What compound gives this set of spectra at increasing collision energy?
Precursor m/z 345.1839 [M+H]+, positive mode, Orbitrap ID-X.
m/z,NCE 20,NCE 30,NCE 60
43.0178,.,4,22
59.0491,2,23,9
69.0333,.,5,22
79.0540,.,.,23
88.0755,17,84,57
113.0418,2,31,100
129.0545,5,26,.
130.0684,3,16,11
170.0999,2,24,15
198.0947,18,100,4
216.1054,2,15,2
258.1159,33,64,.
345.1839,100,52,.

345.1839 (C16H29N2O4S+) dominates at low energy and 113.0418 (C6H9S+) at high energy.
Formula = C16H28N2O4S
Smiles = C1(CNC(=O)C(C)(C)OC(C)=O)(N2CCOCC2)CCSCC1
